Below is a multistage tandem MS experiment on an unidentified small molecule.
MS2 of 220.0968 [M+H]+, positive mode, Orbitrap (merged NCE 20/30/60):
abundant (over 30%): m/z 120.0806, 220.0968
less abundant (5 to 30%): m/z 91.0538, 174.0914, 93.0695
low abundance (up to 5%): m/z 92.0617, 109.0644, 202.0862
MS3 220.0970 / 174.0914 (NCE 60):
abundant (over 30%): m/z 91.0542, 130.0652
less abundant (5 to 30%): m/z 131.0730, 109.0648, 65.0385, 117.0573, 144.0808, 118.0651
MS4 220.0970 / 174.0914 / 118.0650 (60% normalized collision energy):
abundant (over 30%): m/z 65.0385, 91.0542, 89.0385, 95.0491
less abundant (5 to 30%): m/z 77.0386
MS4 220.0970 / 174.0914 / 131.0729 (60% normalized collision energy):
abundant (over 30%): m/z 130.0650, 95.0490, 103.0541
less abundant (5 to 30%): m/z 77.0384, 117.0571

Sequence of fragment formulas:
C12H14NO3+, minus CH2O2 gives C11H12NO+, minus C3H4O gives C8H8N+
C12H14NO3+, minus CH2O2 gives C11H12NO+, minus C2H3O gives C9H9N+
{"formula": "C12H13NO3", "smiles": "Cc1cccc(N2CC(C(=O)O)CC2=O)c1"}
